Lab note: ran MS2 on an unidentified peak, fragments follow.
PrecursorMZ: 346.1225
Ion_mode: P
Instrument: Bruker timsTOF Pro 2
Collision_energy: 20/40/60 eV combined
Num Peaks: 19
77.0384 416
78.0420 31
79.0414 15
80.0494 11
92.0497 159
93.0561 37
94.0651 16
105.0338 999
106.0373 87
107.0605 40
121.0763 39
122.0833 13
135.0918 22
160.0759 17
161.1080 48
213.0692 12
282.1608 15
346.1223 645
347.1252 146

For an [M+H]+ ion, the uncharged species has mass 346.1225 - 1.0073 = 345.1152 Da.
10 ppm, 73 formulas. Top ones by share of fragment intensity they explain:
C17H19N3O3S +1.5 ppm, 93%
C14H20FN3O4S -1.8 ppm, 93%
C11H20N7O2PS +4.5 ppm, 93%
Parsimony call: C17H19N3O3S (+1.5 ppm, RDBE 10) beats C14H20FN3O4S, which covers the fragments equally but needs more heteroatom kinds.
Annotated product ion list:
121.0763 C7H9N2+, loss of C10H11NO3S
107.0605 C6H7N2+, loss of C11H13NO3S
105.0338 C7H5O+, loss of C10H15N3O2S; benzoyl
92.0497 C6H6N+, loss of C11H14N2O3S
77.0384 C6H5+, loss of C11H15N3O3S; phenyl
Possible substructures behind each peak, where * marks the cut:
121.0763 *N(C)Cc1cccnc1
107.0605 *N(*)Cc1cccnc1
105.0338 *C(=O)c1ccccc1
92.0497 *Cc1cccnc1
ID: CN(Cc1cccnc1)S(=O)(=O)C1CN(C(=O)c2ccccc2)C1  FORMULA: C17H19N3O3S
